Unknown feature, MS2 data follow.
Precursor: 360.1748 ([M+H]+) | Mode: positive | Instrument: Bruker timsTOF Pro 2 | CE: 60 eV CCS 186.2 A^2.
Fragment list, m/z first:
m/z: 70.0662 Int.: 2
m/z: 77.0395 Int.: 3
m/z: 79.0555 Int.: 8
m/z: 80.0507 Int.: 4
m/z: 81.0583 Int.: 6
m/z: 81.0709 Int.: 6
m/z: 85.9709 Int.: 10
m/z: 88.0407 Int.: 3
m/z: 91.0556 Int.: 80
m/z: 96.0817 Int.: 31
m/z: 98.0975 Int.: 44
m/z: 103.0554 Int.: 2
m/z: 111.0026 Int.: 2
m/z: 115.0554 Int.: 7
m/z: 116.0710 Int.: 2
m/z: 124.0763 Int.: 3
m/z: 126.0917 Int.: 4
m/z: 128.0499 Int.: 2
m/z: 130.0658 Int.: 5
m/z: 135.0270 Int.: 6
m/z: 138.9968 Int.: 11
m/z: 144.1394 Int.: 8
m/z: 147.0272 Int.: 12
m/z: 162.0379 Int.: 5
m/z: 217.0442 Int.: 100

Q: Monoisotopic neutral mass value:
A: 359.1667
Q: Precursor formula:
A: C19H26N3O2S+
Q: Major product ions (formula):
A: 217.0442 C11H9N2OS+; 144.1394 C8H18NO+; 138.9968 C5H3N2OS+; 98.0975 C6H12N+; 96.0817 C6H10N+; 91.0556 C7H7+; 81.0583 C5H7N+; 79.0555 C6H7+
Q: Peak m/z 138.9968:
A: C5H3N2OS+
Q: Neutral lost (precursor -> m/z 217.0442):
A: C8H17NO
Q: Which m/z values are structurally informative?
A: 91.0556 = benzyl/tropylium
Q: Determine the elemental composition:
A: C19H25N3O2S
Q: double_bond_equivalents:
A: 9
Q: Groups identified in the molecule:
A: urea; benzene ring; piperidine; thiazole
Q: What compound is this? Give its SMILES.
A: CCOCC1CCCN(C(=O)Nc2ncc(Cc3ccccc3)s2)C1
